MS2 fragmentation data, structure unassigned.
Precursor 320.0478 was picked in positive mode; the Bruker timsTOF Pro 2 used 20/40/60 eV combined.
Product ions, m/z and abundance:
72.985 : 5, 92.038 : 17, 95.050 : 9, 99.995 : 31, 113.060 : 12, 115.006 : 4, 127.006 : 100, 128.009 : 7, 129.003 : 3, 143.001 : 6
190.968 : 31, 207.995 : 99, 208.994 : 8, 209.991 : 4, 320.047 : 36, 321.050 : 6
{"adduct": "[M+H]+", "formula": "C11H14ClN3O4S", "smiles": "CC(NS(=O)(=O)c1cc(Cl)cnc1N)(C(=O)O)C1CC1"}
